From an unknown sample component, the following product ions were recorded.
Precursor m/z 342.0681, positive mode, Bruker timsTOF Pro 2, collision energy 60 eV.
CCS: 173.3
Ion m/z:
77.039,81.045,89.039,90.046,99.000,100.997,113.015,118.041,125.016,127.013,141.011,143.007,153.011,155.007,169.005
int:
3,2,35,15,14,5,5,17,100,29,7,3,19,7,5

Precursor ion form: [M+H]+
Label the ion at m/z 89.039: C7H5+
To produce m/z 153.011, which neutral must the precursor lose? C6H11N3O2S
Formula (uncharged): C14H16ClN3O3S
Which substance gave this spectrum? 5-chloro-N-methyl-N-[2-(1H-pyrazol-1-yl)ethyl]-2,3-dihydro-1-benzofuran-7-sulfonamide
Suggested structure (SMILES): C1COc2c1cc(Cl)cc2S(=O)(=O)N(C)CCn1cccn1
